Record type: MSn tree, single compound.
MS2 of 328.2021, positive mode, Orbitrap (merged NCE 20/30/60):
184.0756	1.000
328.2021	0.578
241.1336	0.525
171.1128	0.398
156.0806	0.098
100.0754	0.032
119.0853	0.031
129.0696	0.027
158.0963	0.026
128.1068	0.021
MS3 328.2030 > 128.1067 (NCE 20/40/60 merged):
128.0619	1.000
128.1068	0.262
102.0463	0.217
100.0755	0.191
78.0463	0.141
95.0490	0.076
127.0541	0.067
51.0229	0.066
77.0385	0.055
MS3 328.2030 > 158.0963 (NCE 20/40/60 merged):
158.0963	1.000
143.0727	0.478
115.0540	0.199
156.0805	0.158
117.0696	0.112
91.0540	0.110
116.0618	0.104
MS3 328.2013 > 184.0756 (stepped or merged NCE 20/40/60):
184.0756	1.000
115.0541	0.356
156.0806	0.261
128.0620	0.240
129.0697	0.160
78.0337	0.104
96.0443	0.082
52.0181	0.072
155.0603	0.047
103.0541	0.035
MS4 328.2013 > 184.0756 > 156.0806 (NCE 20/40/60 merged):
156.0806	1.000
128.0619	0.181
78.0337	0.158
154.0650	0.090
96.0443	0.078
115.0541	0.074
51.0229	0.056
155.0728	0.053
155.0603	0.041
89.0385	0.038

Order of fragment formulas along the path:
C19H26N3O2+ -(C12H12N2O)-> C7H14NO+
C19H26N3O2+ -(C8H14N2O2)-> C11H12N+
C19H26N3O2+ -(C7H16N2O)-> C12H10NO+ -(CO)-> C11H10N+
In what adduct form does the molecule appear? [M+H]+
Proposed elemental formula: C19H25N3O2
What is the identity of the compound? 1-METHYL-N-[3-(MORPHOLIN-4-YL)PROPYL]-4-PHENYL-1H-PYRROLE-2-CARBOXAMIDE
Assigned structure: Cn1cc(-c2ccccc2)cc1C(=O)NCCCN1CCOCC1
